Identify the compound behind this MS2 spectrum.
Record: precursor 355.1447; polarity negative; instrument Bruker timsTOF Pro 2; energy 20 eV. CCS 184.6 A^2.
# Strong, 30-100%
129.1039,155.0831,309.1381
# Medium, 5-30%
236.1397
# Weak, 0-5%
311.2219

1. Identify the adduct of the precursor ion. [M+HCOO]-
2. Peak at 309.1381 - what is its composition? C14H21N4O2S-
3. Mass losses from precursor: CH2O2 (formic acid from the adduct) to 309.1381
4. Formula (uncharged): C14H22N4O2S
5. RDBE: 6
6. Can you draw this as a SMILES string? CC(C)CNC(=O)CNC(=O)NC(c1nccs1)C1CC1
